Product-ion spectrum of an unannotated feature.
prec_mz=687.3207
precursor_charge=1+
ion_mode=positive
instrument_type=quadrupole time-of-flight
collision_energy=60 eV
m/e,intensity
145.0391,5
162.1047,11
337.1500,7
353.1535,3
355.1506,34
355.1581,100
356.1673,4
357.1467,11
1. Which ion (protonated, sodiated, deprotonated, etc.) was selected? [2M+Na]+
2. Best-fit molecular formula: C17H21FN4O2
3. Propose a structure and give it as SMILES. CCN(CC(=O)NC(C)C)C(=O)c1ccc(-n2cccn2)c(F)c1
